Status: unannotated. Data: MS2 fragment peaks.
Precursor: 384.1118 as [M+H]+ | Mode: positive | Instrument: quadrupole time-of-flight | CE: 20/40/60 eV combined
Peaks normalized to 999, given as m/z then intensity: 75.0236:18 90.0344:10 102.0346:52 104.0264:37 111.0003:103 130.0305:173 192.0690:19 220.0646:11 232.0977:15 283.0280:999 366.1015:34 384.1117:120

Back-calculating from [M+H]+, 384.1118 - 1.0073 yields a neutral mass of 383.1045 Da.
Entry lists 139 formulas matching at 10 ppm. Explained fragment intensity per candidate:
C13H18ClN9OS +0.4 ppm, 100%
C17H21NO7S +1.7 ppm, 100%
C20H18ClN3O3 +2.2 ppm, 100%
C19H18N3O4P +2.7 ppm, 100%
C18H14F5N3O -3.1 ppm, 100%
No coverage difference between C20H18ClN3O3 and C17H21NO7S was observed; formula = C20H18ClN3O3 (+2.2 ppm, RDBE 13).
Interpreting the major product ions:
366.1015 C20H17ClN3O2+, loss of water (H2O)
283.0280 C15H8ClN2O2+, loss of C5H11NO
130.0305 C8H4NO+, loss of C12H15ClN2O2
111.0003 C6H4Cl+, loss of C14H15N3O3
102.0346 C7H4N+, loss of C13H15ClN2O3
Parts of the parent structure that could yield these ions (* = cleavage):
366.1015 *C1(C)CCN(C(=O)c2ccccc2-c2nc(-c3cccc(Cl)c3)no2)C1
283.0280 *C(=O)c1ccccc1-c1nc(-c2cccc(Cl)c2)no1
111.0003 *c1cccc(Cl)c1
Hence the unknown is CC1(O)CCN(C(=O)c2ccccc2-c2nc(-c3cccc(Cl)c3)no2)C1, corresponding to C20H18ClN3O3.
